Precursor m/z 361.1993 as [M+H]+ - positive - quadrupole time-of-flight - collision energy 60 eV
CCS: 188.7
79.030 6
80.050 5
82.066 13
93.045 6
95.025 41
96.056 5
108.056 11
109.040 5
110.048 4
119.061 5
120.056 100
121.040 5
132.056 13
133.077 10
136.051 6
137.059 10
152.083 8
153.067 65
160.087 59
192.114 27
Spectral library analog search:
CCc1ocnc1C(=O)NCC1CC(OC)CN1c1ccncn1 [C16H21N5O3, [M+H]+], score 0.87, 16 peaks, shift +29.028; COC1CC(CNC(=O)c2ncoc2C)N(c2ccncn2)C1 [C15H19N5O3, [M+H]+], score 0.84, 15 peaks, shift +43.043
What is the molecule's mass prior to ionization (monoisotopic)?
360.1910
Provide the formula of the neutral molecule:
C17H24N6O3
Resolved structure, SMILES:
O=C(NCC1CC(OC)CN1c1ccncn1)c1ccn(CCOC)n1
